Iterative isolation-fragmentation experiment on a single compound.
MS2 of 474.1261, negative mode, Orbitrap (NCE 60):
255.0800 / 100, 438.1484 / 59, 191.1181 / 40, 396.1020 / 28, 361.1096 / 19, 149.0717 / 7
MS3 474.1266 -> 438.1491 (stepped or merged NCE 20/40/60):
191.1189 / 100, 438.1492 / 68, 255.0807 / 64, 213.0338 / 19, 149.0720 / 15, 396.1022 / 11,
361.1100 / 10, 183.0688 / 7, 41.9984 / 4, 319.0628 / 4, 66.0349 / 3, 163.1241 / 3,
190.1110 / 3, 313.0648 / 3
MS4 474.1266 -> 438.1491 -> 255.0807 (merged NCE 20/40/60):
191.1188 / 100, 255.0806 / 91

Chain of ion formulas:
C23H25ClN3O4S- -(ClH)-> C23H24N3O4S- -(C12H9NO)-> C11H15N2O3S-
- Determine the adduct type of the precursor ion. [M+Cl]-
- Molecular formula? C23H25N3O4S
- Structure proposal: C1CCN(C(C)C)C(=O)c2cc(S(=O)(=O)Nc3ccc(Oc4ccccc4)cc3)cn21
- Compound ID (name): 1-OXO-N-(4-PHENOXYPHENYL)-2-(PROPAN-2-YL)-1H,2H,3H,4H,5H-PYRROLO[1,2-A][1,4]DIAZEPINE-8-SULFONAMIDE
